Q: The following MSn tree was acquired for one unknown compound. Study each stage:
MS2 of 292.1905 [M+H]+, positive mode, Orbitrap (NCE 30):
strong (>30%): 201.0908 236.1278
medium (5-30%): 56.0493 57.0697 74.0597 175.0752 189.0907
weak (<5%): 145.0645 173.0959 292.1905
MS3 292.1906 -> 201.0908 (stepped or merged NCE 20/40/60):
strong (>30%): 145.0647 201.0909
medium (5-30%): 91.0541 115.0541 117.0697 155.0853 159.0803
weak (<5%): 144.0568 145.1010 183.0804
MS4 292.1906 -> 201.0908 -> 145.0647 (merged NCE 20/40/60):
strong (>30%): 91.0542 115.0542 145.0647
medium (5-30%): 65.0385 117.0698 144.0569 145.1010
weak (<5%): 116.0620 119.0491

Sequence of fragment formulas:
C17H26NO3+ -(C4H13NO)-> C13H13O2+ -(C3H4O)-> C10H9O+
{"formula": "C17H25NO3", "class": "Benzenoids / Tetralins", "smiles": "CC(C)(C)NCC(O)COc1cccc2c1CCCC2=O", "name": "Levobunolol"}
